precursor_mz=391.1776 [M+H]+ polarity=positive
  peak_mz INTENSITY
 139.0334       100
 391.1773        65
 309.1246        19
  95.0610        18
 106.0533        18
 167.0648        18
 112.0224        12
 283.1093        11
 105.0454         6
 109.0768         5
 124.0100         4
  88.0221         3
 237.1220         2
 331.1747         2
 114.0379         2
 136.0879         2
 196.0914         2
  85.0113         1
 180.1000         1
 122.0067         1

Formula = C17H25F3N4OS
Fragments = 309.1246 C13H20F3N2OS+; 283.1093 C11H18F3N2OS+; 88.0221 C3H6NS+
Smiles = Cn1cc(C2CSCCN2CC(=O)NC2CCC(C(F)(F)F)CC2)cn1
Instrument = Bruker timsTOF Pro 2
Collision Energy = 20/40/60 eV combined
Ccs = 192.2
